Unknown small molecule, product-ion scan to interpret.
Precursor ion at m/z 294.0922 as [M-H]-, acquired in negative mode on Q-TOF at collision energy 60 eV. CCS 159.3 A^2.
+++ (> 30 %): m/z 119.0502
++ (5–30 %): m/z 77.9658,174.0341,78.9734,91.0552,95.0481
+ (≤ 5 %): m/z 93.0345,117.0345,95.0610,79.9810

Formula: C13H17N3O3S
Smiles: Cc1nc(S(=O)(=O)NC(C)c2cccc(O)c2)cn1C
